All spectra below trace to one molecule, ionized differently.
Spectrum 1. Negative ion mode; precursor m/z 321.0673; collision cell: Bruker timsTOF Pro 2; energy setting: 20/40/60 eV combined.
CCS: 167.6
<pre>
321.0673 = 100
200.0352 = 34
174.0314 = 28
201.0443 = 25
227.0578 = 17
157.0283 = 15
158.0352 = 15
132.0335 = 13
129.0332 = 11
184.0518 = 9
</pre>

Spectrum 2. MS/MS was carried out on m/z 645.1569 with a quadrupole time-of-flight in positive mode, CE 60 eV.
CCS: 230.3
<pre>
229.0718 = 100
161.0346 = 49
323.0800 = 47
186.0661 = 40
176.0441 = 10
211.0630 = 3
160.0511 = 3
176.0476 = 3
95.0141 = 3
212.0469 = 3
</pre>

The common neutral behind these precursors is 322.0746 from 321.0673 as [M-H]-, 322.0748 from 645.1569 as [2M+H]+.
formula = C13H14N4O4S
fragments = from the [M-H]- precursor, 227.0578 C11H7N4O2-, 132.0335 C7H4N2O-
smiles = CCS(=O)(=O)CCc1noc(-c2cccc3[nH]c(=O)[nH]c23)n1
name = 4-{3-[2-(ethanesulfonyl)ethyl]-1,2,4-oxadiazol-5-yl}-2,3-dihydro-1H-1,3-benzodiazol-2-one
